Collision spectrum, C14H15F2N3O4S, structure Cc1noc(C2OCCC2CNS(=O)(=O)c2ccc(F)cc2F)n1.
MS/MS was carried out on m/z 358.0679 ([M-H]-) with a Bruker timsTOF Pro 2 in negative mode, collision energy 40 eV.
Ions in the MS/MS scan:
Tall (>30%)	171.988	191.994	113.022	158.992	95.031
Medium (5-30%)	108.026	123.057	93.016	77.965	176.983	69.035	225.998	135.025
Short (<5%)	162.036	124.020	135.055	203.062	104.014	135.034	112.042
CCS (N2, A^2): 175.7
